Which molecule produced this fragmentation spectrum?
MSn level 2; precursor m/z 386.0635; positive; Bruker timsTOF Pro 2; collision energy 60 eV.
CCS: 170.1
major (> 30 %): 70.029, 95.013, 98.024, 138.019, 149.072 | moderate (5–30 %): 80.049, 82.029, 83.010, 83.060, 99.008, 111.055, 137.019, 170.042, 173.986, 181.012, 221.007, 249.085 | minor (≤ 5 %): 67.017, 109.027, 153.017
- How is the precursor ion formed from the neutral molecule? [M+H]+
- Can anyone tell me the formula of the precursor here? C12H15F3N3O6S+
- What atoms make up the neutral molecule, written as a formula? C12H14F3N3O6S
- Ring/double-bond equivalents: 6
- 2D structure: NC(=O)c1ccc(S(=O)(=O)N2CCN(C(=O)OCC(F)(F)F)CC2)o1
